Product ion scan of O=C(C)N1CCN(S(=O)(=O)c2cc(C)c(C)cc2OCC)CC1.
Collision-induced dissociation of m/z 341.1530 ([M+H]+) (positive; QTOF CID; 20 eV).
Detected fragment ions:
{"mass_to_charge": [341.154,299.143,213.059,169.134,169.033,149.039],
 "relInt": [33,100,22,91,76,10],
 "ion": ["C16H25N2O4S+","C14H23N2O3S+","C10H13O3S+","","C8H9O2S+",""]}
CCS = 179.8
